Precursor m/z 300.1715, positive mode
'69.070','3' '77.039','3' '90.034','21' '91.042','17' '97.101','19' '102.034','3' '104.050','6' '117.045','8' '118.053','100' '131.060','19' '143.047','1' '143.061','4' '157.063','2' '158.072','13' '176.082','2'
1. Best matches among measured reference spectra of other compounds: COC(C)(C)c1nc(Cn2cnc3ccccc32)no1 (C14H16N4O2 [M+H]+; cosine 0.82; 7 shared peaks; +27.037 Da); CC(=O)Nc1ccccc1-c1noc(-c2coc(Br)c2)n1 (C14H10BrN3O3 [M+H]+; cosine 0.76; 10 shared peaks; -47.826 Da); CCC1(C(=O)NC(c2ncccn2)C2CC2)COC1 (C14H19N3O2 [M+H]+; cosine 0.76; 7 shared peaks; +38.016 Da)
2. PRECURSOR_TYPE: [M+H]+
3. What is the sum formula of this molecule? C17H21N3O2
4. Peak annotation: 131.060 C8H7N2+; 118.053 C7H6N2+; 97.101 C7H13+; 91.042 C6H5N+; 90.034 C6H4N+
5. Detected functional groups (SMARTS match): amide; benzene ring
6. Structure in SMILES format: CCC1(c2nc(-c3ccccc3NC(C)=O)no2)CCCC1
7. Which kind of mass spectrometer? Bruker timsTOF Pro 2
8. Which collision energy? 60 eV
9. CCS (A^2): 174.4
